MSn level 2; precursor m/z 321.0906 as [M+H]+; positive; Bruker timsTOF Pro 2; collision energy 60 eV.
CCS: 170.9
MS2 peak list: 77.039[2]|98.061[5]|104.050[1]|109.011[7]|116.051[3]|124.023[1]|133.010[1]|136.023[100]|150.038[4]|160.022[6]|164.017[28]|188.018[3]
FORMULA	C15H16N2O4S
GROUPS	carboxylic acid, amide, lactam, thioether, benzene ring, pyrrolidine
SMILES	O=C(O)C1CCN(C(=O)CC2Sc3ccccc3NC2=O)C1
